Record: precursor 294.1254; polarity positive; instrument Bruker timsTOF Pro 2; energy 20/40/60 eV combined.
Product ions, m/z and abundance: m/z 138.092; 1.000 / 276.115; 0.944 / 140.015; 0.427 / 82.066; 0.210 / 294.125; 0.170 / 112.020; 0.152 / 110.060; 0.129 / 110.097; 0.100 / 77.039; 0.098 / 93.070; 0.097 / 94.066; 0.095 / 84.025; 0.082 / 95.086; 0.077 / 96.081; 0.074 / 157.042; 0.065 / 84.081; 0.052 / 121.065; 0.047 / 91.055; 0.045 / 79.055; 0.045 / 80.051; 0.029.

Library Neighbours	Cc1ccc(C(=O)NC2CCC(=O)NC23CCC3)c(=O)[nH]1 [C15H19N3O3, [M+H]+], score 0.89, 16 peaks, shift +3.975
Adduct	[M+H]+
Candidate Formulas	C6H18ClF2N7O2 (+0.9 ppm), C14H16FN3O3 (+1.9 ppm), C12H18F3N3S (+2.6 ppm), C14H19N3O2S (-5.7 ppm); 27 CHNOPSFCl formulas within 10 ppm
Formula	C14H16FN3O3
Fragments	276.115 C14H15FN3O2+, 140.015 C6H3FNO2+, 138.092 C8H12NO+
Name	5-fluoro-2-hydroxy-N-{6-oxo-5-azaspiro[3.5]nonan-9-yl}pyridine-3-carboxamide
Smiles	O=C1CCC(NC(=O)c2cc(F)cnc2O)C2(CCC2)N1
